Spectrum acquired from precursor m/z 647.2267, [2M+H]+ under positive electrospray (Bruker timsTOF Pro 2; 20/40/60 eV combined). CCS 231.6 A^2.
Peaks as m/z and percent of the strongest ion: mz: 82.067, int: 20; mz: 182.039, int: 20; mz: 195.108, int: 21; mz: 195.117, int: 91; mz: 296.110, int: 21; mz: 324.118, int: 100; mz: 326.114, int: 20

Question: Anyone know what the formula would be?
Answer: C18H17N3OS
Question: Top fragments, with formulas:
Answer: 324.118 C18H18N3OS+; 195.117 C15H15+; 182.039 C7H8N3OS+; 82.067 C5H8N+
Question: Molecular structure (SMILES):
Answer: O=C(c1csnn1)N1CCCC1Cc1cccc2ccccc12
Question: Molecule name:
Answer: 4-{2-[(naphthalen-1-yl)methyl]pyrrolidine-1-carbonyl}-1,2,3-thiadiazole
